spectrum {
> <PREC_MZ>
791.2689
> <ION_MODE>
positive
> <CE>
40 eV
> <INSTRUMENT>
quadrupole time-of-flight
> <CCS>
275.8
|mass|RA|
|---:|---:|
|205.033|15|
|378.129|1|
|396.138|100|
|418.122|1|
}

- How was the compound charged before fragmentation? [2M+H]+
- Best-fit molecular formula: C21H21N3O3S
